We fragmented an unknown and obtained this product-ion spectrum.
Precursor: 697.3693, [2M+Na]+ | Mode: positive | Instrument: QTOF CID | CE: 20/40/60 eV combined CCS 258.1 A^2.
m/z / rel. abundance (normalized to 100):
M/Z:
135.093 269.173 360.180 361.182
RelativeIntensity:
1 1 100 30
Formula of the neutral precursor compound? C19H23N5O. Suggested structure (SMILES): NC(=O)C1c2ccccc2CCN1Cc1nnc(C2CC2)n1C1CC1.
